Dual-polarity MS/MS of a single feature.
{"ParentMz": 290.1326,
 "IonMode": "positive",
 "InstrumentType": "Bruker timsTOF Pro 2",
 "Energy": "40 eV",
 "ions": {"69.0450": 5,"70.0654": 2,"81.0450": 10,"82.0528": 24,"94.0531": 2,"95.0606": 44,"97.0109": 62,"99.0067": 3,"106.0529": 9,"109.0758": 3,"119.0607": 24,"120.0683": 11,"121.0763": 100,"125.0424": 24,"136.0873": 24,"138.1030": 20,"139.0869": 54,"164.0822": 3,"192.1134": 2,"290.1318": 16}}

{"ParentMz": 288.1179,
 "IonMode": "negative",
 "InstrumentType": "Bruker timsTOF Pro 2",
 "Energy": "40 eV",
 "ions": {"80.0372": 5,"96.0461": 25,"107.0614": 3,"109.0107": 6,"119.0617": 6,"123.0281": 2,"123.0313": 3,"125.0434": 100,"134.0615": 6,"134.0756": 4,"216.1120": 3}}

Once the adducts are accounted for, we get 289.1253 from 290.1326 as [M+H]+; 289.1252 from 288.1179 as [M-H]-.
Formula	C15H19N3OS
Fragments	from the [M-H]- precursor, 125.0434 C7H9S-, 119.0617 C7H7N2-, 109.0107 C6H5S-, 96.0461 C5H6NO-, 80.0372 C4H4N2-
Smiles	CC(Cc1cccs1)C(=O)NC1CCc2nccn2C1
